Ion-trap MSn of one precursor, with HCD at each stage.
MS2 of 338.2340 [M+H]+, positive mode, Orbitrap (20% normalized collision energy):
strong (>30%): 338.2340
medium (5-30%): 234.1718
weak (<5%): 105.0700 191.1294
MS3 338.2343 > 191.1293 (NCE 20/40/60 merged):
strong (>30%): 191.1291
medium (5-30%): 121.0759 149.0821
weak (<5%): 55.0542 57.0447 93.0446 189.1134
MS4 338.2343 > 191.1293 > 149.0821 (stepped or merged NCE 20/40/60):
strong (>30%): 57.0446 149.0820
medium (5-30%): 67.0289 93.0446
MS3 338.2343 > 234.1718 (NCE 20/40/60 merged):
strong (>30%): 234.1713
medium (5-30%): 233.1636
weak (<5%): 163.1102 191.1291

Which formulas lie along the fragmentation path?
C20H28N5+ -(C10H13N)-> C10H15N4+ -(C3H6)-> C7H9N4+
C20H28N5+ -(C8H8)-> C12H20N5+
Determine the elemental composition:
C20H27N5
Structure, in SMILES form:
CC(c1ccccc1)N1CCN(c2cc(N3CCCC3)ncn2)CC1
